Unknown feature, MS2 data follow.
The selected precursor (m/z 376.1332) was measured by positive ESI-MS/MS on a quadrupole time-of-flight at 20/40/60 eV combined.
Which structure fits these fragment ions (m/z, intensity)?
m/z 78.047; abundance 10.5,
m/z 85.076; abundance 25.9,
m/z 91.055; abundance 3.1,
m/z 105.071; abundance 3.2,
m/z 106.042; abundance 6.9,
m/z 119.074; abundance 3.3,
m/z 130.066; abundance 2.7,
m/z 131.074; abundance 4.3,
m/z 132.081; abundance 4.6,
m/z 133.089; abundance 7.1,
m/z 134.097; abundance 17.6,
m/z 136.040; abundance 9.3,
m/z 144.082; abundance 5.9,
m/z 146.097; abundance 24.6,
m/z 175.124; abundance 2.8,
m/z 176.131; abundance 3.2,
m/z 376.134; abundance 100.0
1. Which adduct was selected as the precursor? [M+H]+
2. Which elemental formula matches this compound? C18H21N3O4S
3. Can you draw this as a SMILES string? CN1CCN(S(=O)(=O)Cc2ccc([N+](=O)[O-])cc2)C(c2ccccc2)C1
